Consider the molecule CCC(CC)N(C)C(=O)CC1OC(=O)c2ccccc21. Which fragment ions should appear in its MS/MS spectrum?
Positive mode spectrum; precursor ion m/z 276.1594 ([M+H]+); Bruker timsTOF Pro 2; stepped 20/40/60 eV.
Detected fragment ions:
- Weak (below 5%): 105.034; 188.071
- Medium (5-30%): 71.086; 77.039; 133.029; 146.061
- Strong (above 30% of base peak): 103.055; 128.108; 131.050; 149.060; 206.082; 276.160
